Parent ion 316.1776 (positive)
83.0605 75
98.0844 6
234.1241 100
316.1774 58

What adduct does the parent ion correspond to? [M+H]+
exact_mass_neutral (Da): 315.1695
What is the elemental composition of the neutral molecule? C16H21N5O2
Assign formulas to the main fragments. 234.1241 C12H16N3O2+; 98.0844 C5H10N2+; 83.0605 C4H7N2+
Enter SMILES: c1c(C(=O)N2CCN(C)C(c3nccn3C)C2)cc(O)nc1C
Instrument: Bruker timsTOF Pro 2
Collision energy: 20 eV
CCS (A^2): 175.6
